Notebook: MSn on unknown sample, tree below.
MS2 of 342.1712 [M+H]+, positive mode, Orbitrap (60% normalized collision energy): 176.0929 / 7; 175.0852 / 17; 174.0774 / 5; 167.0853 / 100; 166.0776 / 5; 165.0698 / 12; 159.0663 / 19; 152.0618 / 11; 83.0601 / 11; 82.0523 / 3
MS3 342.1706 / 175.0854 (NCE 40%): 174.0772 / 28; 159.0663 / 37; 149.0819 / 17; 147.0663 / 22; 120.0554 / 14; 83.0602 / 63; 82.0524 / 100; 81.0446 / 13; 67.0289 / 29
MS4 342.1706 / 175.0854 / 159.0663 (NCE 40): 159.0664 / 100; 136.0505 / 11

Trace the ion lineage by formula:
C21H20N5+, minus C13H11 gives C8H9N5+, minus H2N gives C8H7N4+
Formula:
C21H19N5
Which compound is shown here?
N-(diphenylmethyl)-6-(2-methyl-1H-imidazol-1-yl)pyrimidin-4-amine
Resolved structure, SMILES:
Cc1nccn1-c1cc(NC(c2ccccc2)c2ccccc2)ncn1
